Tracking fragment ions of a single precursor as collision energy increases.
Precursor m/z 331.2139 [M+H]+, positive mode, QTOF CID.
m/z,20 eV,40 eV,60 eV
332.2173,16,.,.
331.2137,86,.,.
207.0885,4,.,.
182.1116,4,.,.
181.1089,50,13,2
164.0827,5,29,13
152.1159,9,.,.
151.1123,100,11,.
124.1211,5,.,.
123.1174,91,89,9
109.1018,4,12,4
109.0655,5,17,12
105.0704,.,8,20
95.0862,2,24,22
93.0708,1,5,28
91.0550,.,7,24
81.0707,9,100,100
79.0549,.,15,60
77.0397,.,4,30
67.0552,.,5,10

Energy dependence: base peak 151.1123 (C10H15O+) at low CE -> 81.0707 (C6H9+) at high CE.
FRAGMENTS	181.1089 C8H13N4O+; 164.0827 C8H10N3O+; 151.1123 C10H15O+; 123.1174 C9H15+; 109.1018 C8H13+; 109.0655 C7H9O+; 105.0704 C8H9+; 95.0862 C7H11+
FORMULA	C18H26N4O2
SMILES	CC(C)=CC1C(C(=O)NC2CCN(c3ncc[nH]c3=O)C2)C1(C)C
